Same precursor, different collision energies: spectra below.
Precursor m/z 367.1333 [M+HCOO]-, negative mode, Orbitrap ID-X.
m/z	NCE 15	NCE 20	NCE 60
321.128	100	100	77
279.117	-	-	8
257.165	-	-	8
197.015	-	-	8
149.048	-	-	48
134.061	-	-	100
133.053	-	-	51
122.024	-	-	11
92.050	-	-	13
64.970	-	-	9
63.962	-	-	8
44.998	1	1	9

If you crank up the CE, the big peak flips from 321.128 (C16H21N2O3S-) to 134.061 (C8H8NO-).
Give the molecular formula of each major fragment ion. 321.128 C16H21N2O3S-; 134.061 C8H8NO-; 133.053 C8H7NO-; 92.050 C6H6N-. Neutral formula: C16H22N2O3S. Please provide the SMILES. CC(=O)Nc1ccc(S(=O)(=O)NCC2CC3CCC2C3)cc1. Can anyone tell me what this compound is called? N-(4-{[(bicyclo[2.2.1]hept-2-ylmethyl)amino]sulfonyl}phenyl)acetamide.
